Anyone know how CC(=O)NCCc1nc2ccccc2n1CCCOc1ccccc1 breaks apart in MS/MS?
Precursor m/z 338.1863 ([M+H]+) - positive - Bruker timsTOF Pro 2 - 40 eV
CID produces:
- INTENSE [> 30 %]: 107.0493,279.1496
- MODERATE [5–30 %]: 132.0685,135.0808,145.0766,157.0762,158.0841,159.0923,171.0922,185.1079,267.1493,296.1760
- FAINT [≤ 5 %]: 77.0387,79.0542,144.0685,173.1065,338.1862
CCS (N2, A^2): 174.5
